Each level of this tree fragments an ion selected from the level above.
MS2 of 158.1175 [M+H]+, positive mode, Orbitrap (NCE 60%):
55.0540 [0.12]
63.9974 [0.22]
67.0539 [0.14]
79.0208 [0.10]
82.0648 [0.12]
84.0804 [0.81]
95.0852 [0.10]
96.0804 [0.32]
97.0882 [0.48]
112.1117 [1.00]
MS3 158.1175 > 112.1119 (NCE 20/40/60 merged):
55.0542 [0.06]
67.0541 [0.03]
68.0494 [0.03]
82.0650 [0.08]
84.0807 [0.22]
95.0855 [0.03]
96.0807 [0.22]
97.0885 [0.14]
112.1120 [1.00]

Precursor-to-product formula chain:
C8H16NO2+ -(CH2O2)-> C7H14N+
{"formula": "C8H15NO2", "smiles": "CC1(C)CCCNC1C(=O)O"}
